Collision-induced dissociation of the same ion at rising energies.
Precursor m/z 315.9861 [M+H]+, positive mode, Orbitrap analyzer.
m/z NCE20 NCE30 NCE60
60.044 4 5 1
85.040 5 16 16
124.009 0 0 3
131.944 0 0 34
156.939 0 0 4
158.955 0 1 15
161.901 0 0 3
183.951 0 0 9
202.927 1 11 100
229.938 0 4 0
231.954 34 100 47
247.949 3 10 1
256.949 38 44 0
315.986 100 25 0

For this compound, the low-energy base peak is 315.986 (C9H11BrN5OS+) and the high-energy base peak is 202.927 (C5H4BrN2S+).
{"fragments": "231.954 C6H7BrN3S+; 202.927 C5H4BrN2S+; 158.955 C4H4BrN2+; 85.040 C3H5N2O+", "formula": "C9H10BrN5OS", "smiles": "CSc1ncc(Br)c(NCc2nnc(C)o2)n1"}
